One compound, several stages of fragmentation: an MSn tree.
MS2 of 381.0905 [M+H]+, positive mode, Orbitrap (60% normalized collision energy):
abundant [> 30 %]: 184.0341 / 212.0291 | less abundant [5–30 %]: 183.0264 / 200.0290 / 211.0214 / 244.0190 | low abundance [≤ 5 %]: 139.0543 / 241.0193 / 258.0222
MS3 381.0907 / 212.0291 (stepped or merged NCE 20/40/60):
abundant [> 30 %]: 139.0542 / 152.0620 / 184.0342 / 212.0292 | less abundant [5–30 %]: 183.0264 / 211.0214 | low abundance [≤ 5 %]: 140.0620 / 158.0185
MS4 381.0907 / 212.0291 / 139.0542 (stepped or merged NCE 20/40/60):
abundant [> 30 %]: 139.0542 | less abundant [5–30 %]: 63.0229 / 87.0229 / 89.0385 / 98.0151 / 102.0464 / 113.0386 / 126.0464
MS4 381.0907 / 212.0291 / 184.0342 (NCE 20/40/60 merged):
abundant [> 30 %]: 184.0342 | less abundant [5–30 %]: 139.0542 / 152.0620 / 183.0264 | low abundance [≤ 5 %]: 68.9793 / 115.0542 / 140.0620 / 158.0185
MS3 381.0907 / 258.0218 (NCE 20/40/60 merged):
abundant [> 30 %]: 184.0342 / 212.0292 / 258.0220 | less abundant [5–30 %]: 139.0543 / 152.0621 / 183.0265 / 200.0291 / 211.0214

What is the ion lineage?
C20H17N2O4S+, minus C7H9N2O3 gives C13H8OS+, minus CO gives C12H8S+
C20H17N2O4S+, minus C7H9NO gives C13H8NO3S+
Formula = C20H16N2O4S
Class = Benzenoids > Benzene and substituted derivatives > Anilides
Smiles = c1(OC)ccccc1NC(=O)c1ccccc1Sc1ccc([N+](=O)[O-])cc1
Name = RN-18
